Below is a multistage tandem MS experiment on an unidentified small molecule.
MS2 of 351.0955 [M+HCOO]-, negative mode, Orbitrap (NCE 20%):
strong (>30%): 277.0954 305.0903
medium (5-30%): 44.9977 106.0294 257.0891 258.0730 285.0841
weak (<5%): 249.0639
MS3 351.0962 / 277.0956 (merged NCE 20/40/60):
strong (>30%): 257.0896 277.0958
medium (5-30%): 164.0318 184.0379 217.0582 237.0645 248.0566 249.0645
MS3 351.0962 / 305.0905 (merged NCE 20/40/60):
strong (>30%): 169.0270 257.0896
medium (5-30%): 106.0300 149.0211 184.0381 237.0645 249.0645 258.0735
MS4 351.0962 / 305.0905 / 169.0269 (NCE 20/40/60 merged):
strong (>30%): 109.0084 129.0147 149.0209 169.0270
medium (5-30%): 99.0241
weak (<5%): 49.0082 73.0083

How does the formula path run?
C17H14F3N2O3-, minus C2H2O3 gives C15H12F3N2-
C17H14F3N2O3-, minus CH2O2 gives C16H12F3N2O-, minus C7H8N2O gives C9H4F3-
formula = C16H13F3N2O
smiles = N#CC1(CC(=O)NCC#Cc2ccc(C(F)(F)F)cc2)CC1
